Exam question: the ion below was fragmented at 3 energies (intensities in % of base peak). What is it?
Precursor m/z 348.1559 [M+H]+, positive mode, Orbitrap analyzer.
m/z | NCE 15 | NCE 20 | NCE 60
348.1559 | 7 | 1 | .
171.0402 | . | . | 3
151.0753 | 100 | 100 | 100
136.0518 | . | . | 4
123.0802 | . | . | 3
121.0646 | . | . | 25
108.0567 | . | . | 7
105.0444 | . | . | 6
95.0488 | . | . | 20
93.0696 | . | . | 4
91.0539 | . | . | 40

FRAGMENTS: 151.0753 C9H11O2+, 121.0646 C8H9O+, 95.0488 C6H7O+, 91.0539 C7H7+
FORMULA: C17H21N3O5
SMILES: CCOC(=O)c1cc(C(=O)NCc2cc(OC)cc(OC)c2)nn1C
